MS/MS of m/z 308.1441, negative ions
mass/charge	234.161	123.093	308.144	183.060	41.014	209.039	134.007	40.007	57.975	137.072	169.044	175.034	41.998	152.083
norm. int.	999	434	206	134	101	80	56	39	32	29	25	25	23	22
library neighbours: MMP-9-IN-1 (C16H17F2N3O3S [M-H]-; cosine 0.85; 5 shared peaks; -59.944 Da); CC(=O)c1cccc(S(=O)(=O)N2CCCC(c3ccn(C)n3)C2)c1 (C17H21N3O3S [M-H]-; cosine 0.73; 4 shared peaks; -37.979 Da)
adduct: [M-H]-
formula: C15H23N3O2S
fragments: 209.039 C9H9N2O2S-; 183.060 C8H11N2OS-; 57.975 CNS-
diagnostic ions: 41.998 = cyanate
groups: amide; thioether; pyrimidine
smiles: CCc1c(C)[nH]c(SCC(=O)NC2CCCCC2)nc1=O
instrument: Orbitrap ID-X, MSn scans merged into one pseudo-MS2
collision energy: merged NCE 20/30/40/60
